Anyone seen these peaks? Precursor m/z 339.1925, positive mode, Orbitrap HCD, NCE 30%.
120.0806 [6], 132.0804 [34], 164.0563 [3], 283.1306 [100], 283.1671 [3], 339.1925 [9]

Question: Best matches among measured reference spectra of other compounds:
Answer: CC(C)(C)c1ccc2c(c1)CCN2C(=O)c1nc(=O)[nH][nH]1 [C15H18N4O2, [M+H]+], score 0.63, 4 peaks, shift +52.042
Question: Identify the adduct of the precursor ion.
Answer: [M+H]+
Question: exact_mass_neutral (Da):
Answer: 338.1855
Question: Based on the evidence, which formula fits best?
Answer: C18H22N6O
Question: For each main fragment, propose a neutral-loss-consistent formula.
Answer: 283.1671 C15H19N6+; 283.1306 C14H15N6O+; 164.0563 C6H6N5O+; 132.0804 C9H10N+; 120.0806 C8H10N+
Question: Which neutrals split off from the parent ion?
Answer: C4H8 (butene) to 283.1306
Question: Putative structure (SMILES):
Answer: CC(C)(C)n1ncc2c(=O)[nH]c(N3CCC(c4ccccn4)C3)nc21
